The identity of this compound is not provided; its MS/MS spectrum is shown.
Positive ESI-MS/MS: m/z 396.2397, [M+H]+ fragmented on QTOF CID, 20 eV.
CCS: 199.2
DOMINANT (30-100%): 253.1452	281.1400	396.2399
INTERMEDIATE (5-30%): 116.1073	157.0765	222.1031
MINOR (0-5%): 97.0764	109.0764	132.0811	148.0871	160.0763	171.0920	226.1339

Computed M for [M+H]+: 396.2397 - 1.0073 = 395.2324
My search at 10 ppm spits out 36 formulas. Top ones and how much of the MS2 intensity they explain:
C22H29N5O2 +0.8 ppm, 100%
C18H34FNO7 +1.2 ppm, 86%
C14H33N7O4S +2.4 ppm, 90%
C21H33NO6 +4.1 ppm, 88%
Best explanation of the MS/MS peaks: C22H29N5O2 (+0.8 ppm, RDBE 11).
Taking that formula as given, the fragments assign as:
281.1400 C16H17N4O+, loss of C6H13NO
253.1452 C15H17N4+, loss of C7H13NO2
226.1339 C14H16N3+, loss of C8H14N2O2
222.1031 C14H12N3+, loss of C8H18N2O2
157.0765 C10H9N2+, loss of C12H21N3O2
132.0811 C9H10N+, loss of C13H20N4O2
116.1073 C6H14NO+, loss of C16H16N4O
Substructures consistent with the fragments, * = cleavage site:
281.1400 *Cc1ccccc1NCc1cc(-c2cnn(C)c2C)no1
116.1073 *N1CCC(CO)CC1
Record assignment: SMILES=Cc1c(-c2cc(CNc3ccccc3CN3CCC(CO)CC3)on2)cnn1C; formula=C22H29N5O2
